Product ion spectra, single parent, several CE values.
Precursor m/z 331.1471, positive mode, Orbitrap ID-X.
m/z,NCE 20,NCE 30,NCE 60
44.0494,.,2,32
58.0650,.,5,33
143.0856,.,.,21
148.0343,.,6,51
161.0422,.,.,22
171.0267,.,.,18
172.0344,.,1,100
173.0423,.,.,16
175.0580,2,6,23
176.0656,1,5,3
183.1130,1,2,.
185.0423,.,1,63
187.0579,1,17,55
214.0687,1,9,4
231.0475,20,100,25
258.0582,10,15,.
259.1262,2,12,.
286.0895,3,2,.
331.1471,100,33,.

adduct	[M+H]+
fragments	259.1262 C15H19N2S+; 258.0582 C14H12NO2S+; 231.0475 C13H11O2S+; 187.0579 C12H11S+; 185.0423 C12H9S+; 171.0267 C11H7S+; 148.0343 C9H8S+; 58.0650 C3H8N+
formula	C18H22N2O2S
smiles	CCOC(=O)C(C#N)(CCN(C)C)c1csc2ccc(C)cc12
